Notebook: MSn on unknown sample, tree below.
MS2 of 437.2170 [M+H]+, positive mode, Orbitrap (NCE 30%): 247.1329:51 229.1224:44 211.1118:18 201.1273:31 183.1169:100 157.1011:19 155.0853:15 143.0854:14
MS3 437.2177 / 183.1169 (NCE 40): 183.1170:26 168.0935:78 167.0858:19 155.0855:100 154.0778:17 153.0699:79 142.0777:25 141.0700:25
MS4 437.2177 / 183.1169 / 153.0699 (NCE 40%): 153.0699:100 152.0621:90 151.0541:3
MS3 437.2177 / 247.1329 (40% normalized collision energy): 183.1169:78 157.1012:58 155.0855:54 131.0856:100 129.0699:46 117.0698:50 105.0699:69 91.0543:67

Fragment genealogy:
C23H33O8+, minus C8H14O5 gives C15H19O3+
{"formula": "C23H32O8", "class": "Terpene lactones", "smiles": "C=C1C(=O)OC2CC(COC(=O)C(C)C)=C(C(C)CCCOC(C)=O)C(OC(C)=O)C12"}
